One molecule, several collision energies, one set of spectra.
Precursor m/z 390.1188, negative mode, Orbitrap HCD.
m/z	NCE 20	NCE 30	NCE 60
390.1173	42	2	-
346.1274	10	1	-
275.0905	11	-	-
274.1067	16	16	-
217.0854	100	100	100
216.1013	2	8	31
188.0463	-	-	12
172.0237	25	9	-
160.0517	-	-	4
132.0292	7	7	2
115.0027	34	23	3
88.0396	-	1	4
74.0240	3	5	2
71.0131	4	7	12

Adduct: [M-H]-
Fragments: 346.1274 C18H20NO6-; 274.1067 C15H16NO4-; 217.0854 C13H13O3-; 216.1013 C13H14NO2-; 188.0463 C11H8O3-; 172.0237 C6H6NO5-; 115.0027 C4H3O4-; 71.0131 C3H3O2-
Formula: C19H21NO8
Smiles: CCCc1cc(=O)oc2c(C)c(OCC(=O)NC(CC(=O)O)C(=O)O)ccc12
Name: EiM07-16913
